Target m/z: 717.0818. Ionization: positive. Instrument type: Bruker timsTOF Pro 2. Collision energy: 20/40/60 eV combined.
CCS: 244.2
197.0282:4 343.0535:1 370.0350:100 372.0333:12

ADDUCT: [2M+Na]+
FORMULA: C17H14FNO2S2
